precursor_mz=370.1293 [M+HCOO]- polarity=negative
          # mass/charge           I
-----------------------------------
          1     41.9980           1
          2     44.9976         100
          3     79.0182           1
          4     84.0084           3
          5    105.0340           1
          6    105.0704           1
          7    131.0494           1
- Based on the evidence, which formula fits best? C19H19NO4
- Putative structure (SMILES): Cc1cccc(CC(=O)NCC(O)c2ccc(-c3ccco3)o2)c1
- Instrument: Orbitrap ID-X
- Which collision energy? NCE 60%
